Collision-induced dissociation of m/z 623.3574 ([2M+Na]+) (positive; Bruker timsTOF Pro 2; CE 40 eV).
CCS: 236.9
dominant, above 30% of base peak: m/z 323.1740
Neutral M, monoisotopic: 300.1838. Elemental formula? C18H24N2O2. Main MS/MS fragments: 323.1740 C18H24N2NaO2+. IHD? 8.
